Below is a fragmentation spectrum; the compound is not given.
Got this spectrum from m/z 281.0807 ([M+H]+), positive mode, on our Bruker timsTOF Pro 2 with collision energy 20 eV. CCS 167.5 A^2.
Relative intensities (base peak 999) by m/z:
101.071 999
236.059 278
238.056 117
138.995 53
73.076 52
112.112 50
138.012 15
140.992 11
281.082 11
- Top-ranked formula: C12H13ClN4O2
- SMILES: CN(CC(N)=O)Cc1noc(-c2ccc(Cl)cc2)n1
- What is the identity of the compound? 2-({[5-(4-chlorophenyl)-1,2,4-oxadiazol-3-yl]methyl}(methyl)amino)acetamide
